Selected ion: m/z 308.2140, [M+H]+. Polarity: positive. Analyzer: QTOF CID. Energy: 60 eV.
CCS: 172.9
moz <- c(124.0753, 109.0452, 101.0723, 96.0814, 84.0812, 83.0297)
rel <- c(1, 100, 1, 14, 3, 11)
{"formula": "C17H26FN3O", "fragments": "109.0452 C7H6F+, 96.0814 C6H10N+, 84.0812 C5H10N+", "name": "2-(4-{[1-(3-fluorophenyl)propyl]amino}piperidin-1-yl)-N-methylacetamide", "smiles": "CCC(NC1CCN(CC(=O)NC)CC1)c1cccc(F)c1"}
